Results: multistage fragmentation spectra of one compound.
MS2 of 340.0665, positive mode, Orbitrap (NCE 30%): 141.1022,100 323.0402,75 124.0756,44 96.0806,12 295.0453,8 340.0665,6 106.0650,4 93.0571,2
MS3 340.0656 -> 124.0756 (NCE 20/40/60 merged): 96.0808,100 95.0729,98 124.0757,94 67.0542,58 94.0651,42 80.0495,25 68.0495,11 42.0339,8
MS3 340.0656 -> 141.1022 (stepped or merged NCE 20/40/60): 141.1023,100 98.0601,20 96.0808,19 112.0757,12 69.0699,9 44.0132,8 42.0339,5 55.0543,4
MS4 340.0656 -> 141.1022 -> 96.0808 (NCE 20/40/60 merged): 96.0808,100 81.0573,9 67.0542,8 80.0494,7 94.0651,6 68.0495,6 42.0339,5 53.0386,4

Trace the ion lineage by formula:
C14H19BrN3O2+ -(C7H9BrN2O)-> C7H10NO+
C14H19BrN3O2+ -(C7H6BrNO)-> C7H13N2O+ -(CH3NO)-> C6H10N+
adduct	[M+H]+
formula	C14H18BrN3O2
smiles	C1CN(CC(=O)Nc2ccc(Br)cc2)CCC1C(N)=O
